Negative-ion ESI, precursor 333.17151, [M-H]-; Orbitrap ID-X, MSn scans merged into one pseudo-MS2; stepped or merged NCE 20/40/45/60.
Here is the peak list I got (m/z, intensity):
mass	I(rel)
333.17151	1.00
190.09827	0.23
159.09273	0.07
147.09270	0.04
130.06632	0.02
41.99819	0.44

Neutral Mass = 334.1794
Precursor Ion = C20H21N4O-
Fragments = 190.09827 C10H12N3O-, 159.09273 C10H11N2-, 147.09270 C9H11N2-, 41.99819 CNO-
Diagnostic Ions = 41.99819 = cyanate
Formula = C20H22N4O
Rdbe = 12
Groups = amide; benzene ring; pyridine; indole
Smiles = O=C(NCCc1c[nH]c2ccccc12)c1ccc(NCC2CC2)nc1
Name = 6-[(cyclopropylmethyl)amino]-N-[2-(1H-indol-3-yl)ethyl]pyridine-3-carboxamide
